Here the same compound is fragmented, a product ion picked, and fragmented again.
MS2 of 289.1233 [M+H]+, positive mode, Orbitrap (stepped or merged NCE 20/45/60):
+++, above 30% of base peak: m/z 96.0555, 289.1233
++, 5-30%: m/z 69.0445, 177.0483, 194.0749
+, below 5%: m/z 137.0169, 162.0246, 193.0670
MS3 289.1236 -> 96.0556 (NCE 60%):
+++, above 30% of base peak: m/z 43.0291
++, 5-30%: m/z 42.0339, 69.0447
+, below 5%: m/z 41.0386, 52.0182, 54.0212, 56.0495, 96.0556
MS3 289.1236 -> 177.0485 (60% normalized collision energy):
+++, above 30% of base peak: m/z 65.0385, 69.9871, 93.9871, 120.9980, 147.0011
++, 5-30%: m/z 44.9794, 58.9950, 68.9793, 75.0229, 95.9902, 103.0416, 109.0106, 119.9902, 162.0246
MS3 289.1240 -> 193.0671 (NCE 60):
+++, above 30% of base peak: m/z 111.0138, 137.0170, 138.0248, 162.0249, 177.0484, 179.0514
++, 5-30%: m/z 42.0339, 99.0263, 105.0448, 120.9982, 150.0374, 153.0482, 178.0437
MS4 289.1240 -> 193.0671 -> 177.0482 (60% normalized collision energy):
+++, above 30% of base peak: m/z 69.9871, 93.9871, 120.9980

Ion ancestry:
C13H17N6S+ -(C9H11N3S)-> C4H6N3+
C13H17N6S+ -(C4H8N4)-> C9H9N2S+
C13H17N6S+ -(C4H6N3)-> C9H11N3S+ -(H2N)-> C9H9N2S+
Which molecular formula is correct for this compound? C13H16N6S. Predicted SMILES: CCc1cc2c(NCc3cnn(C)n3)nc(C)nc2s1. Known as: 6-ethyl-2-methyl-N-[(2-methyl-2H-1,2,3-triazol-4-yl)methyl]thieno[2,3-d]pyrimidin-4-amine.
